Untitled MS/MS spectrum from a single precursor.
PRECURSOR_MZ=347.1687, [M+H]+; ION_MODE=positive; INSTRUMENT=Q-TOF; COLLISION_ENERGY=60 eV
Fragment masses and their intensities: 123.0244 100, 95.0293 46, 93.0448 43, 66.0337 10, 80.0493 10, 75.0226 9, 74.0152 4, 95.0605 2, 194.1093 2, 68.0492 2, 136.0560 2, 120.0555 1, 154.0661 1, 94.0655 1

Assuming [M+H]+, what neutral mass results? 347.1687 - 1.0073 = 346.1614 Da.
Elemental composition C18H20F2N4O (+2.6 ppm, RDBE 10), picked from 55 formulas within 10 ppm.
Proposed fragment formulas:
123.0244 C7H4FO+, loss of C11H17FN4
95.0293 C6H4F+, loss of C12H17FN4O
93.0448 C5H5N2+, loss of C13H16F2N2O
80.0493 C5H6N+, loss of C13H15F2N3O
75.0226 C6H3+, loss of C12H18F2N4O
66.0337 C4H4N+, loss of C14H17F2N3O
Fragment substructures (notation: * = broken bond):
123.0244 *C(=O)c1ccccc1F
95.0293 *c1ccccc1F
93.0448 *Cc1cncnc1
75.0226 *c1ccccc1*
Our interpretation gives 2-fluoro-N-{[(2S,4S)-4-fluoro-1-[(pyrimidin-5-yl)methyl]pyrrolidin-2-yl]methyl}-N-methylbenzamide (C18H20F2N4O): CN(CC1CC(F)CN1Cc1cncnc1)C(=O)c1ccccc1F
